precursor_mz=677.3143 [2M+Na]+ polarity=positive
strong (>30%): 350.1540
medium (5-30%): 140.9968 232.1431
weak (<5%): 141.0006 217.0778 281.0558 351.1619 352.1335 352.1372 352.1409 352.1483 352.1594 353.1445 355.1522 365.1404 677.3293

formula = C15H25N3O3S
smiles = CCC(CC)N(C)C(=O)c1cnn(C2CCS(=O)(=O)C2)c1C
instrument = Bruker timsTOF Pro 2
collision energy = stepped 20/40/60 eV
